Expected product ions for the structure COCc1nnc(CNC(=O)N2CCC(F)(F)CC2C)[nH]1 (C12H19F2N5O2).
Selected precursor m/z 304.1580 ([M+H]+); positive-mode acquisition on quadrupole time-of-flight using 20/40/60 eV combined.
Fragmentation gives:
major: 137.0463 / 169.0726
moderate: 99.0611 / 126.0667 / 136.0938 / 142.0667 / 162.0733 / 304.1580
